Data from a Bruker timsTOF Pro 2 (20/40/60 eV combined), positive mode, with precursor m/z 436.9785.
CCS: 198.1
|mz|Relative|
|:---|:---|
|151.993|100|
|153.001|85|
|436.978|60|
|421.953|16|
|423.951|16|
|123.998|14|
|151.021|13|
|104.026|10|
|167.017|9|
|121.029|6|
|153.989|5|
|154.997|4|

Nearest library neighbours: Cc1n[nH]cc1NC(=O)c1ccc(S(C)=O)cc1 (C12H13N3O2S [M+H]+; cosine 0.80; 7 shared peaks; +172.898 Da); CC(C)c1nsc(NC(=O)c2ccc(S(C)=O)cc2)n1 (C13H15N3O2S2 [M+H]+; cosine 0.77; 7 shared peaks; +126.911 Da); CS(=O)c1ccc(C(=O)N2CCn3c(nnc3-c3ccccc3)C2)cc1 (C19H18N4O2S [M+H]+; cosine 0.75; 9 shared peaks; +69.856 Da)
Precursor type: [M+H]+
Neutral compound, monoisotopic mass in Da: 435.9704
Elemental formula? C15H12BrF3N2O3S
Give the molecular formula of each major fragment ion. 421.953 C14H10BrF3N2O3S+; 153.001 C7H5O2S+; 151.021 C8H7OS+
What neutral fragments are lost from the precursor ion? CH3 (a methyl radical) to 421.953
Structure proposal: CS(=O)c1ccc(C(=O)Nc2cc(Br)cnc2OCC(F)(F)F)cc1
Exam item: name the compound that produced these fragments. N-[5-bromo-2-(2,2,2-trifluoroethoxy)pyridin-3-yl]-4-methanesulfinylbenzamide
